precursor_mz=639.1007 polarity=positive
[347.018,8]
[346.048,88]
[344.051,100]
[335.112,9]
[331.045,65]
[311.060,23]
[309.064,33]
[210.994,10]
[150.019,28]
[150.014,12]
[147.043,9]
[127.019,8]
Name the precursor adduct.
[2M+Na]+
Elemental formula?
C14H13ClN2O4
Formula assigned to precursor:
C28H26Cl2N4NaO8+
Which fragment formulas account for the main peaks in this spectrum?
150.019 C7H4NO3+
Identity:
2-{N-[(2-chlorophenyl)methyl]-1-(5-methyl-1,2-oxazol-3-yl)formamido}acetic acid
Structure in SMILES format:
Cc1cc(C(=O)N(CC(=O)O)Cc2ccccc2Cl)no1
Instrument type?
Bruker timsTOF Pro 2
CE:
40 eV
CCS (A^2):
285.3
